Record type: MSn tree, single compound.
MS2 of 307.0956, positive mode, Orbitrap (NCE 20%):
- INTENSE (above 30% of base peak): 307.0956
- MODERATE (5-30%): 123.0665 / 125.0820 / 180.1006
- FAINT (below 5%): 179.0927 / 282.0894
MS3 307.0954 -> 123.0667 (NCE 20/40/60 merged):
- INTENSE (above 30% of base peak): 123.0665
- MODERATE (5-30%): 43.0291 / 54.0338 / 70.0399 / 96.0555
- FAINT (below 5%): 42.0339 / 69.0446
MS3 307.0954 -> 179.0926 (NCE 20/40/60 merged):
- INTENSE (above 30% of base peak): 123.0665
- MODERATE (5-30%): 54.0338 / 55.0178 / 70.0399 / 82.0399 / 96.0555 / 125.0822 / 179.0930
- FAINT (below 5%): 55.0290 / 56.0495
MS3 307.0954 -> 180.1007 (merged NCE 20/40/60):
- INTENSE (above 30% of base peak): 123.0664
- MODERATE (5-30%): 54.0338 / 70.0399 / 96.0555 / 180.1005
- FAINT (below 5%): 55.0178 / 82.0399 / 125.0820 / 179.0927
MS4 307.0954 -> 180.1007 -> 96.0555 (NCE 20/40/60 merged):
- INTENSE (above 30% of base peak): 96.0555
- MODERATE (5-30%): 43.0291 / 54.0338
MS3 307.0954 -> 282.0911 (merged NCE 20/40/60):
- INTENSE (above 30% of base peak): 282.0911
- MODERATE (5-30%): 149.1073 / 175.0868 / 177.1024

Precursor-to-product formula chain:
C14H16ClN4O2+ -(C9H9ClO2)-> C5H7N4+
C14H16ClN4O2+ -(C6H5ClO)-> C8H11N4O+
C14H16ClN4O2+ -(C6H4ClO)-> C8H12N4O+ -(C4H6NO)-> C4H6N3+
Q: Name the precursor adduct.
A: [M+H]+
Q: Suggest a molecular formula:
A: C14H15ClN4O2
Q: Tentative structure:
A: CC(Oc1cccc(Cl)c1)C(=O)N1CCn2cnnc2C1
Q: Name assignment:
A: 2-(3-CHLOROPHENOXY)-1-{5H,6H,7H,8H-[1,2,4]TRIAZOLO[4,3-A]PYRAZIN-7-YL}PROPAN-1-ONE
